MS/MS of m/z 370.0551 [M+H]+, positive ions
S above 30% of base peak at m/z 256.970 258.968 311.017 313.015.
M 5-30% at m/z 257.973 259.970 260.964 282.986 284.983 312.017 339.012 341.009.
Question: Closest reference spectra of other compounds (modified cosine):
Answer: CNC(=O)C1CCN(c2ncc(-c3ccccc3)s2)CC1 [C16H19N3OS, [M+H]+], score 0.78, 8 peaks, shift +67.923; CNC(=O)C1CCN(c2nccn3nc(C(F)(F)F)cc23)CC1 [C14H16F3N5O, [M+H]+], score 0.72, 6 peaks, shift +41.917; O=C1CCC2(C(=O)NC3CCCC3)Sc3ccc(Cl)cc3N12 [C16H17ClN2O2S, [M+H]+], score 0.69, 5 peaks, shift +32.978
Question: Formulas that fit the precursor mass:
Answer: C14H16ClN5OS2 (-1.8 ppm), C16H17Cl2N3OS (+2.4 ppm), C9H16ClF3N3O5P (+2.7 ppm), C10H11F4N7S2 (+6.7 ppm); 151 CHNOPSFCl formulas within 10 ppm
Question: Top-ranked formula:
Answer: C16H17Cl2N3OS
Question: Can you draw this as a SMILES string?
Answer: CNC(=O)C1CCN(c2nc(-c3cccc(Cl)c3Cl)cs2)CC1
Question: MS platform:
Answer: Bruker timsTOF Pro 2
Question: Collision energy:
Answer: 40 eV
Question: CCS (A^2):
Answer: 184.5
